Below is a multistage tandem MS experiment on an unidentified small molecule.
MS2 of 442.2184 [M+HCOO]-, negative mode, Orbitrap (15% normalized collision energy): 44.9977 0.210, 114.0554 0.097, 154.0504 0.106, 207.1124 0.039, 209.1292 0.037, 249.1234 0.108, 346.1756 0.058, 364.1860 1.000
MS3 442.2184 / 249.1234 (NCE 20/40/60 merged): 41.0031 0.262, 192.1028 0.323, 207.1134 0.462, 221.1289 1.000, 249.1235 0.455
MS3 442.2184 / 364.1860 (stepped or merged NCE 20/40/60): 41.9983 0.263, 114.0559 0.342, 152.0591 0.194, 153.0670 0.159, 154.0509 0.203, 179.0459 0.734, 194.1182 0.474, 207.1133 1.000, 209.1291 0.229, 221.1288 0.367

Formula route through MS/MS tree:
C20H32N3O8-, minus C7H15NO5 gives C13H17N2O3-
C20H32N3O8-, minus C2H6O3 gives C18H26N3O5-
Determine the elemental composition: C19H31N3O6. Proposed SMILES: CCCNC(=O)C1OC1C(=O)NC(C(=O)N1CCCC1C(=O)OC)C(C)CC.
